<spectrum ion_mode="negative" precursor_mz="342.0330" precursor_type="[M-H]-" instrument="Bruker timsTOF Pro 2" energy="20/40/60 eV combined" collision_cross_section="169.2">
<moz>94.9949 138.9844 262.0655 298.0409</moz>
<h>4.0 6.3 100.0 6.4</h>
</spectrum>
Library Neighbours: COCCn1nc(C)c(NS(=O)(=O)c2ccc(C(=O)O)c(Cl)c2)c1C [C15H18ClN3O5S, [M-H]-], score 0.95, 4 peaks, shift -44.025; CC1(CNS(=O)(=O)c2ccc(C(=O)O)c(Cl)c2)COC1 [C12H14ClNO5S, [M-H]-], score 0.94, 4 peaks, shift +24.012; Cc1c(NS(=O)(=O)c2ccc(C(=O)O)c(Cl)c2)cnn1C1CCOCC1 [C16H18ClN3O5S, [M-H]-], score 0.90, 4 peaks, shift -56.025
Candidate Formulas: C8H9ClF3N7O3 (-1.4 ppm), C12H19Cl2NO4S (-2.6 ppm), C13H14ClN3O4S (+2.7 ppm), C11H7F6N3O3 (+3.3 ppm), C15H12ClF2NO4 (-5.9 ppm); 116 CHNOPSFCl formulas within 10 ppm
Formula: C13H14ClN3O4S
Fragments: 298.0409 C12H13ClN3O2S-; 262.0655 C12H12N3O2S-; 138.9844 C6H3O2S-
Neutral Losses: CO2 (carbon dioxide) to 298.0409
Smiles: Cc1nn(C)c(C)c1NS(=O)(=O)c1ccc(Cl)c(C(=O)O)c1
